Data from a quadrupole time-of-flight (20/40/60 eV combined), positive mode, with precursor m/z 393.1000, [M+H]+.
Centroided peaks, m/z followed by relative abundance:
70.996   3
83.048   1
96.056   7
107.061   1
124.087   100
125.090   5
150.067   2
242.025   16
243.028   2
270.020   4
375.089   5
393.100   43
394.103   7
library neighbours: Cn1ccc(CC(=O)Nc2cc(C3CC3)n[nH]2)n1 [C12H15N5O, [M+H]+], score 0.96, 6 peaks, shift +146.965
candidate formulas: C18H15F3N4OS (+2.2 ppm), C12H23ClFN2O7P (+3.0 ppm), C22H17ClF4 (-7.1 ppm); 186 CHNOPSFCl formulas within 10 ppm
formula: C18H15F3N4OS
precursor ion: C18H16F3N4OS+
smiles: O=C(Cc1csc(-c2ccc(C(F)(F)F)cc2)n1)Nc1cc2n(n1)CCC2
name: N-{4H,5H,6H-pyrrolo[1,2-b]pyrazol-2-yl}-2-{2-[4-(trifluoromethyl)phenyl]-1,3-thiazol-4-yl}acetamide
